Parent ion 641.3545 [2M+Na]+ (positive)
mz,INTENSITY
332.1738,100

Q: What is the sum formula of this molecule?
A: C19H23N3O
Q: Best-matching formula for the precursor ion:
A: C38H46N6NaO2+
Q: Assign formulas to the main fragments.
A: 332.1738 C19H23N3NaO+
Q: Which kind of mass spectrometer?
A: Bruker timsTOF Pro 2
Q: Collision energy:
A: 20 eV
Q: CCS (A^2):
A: 240.8
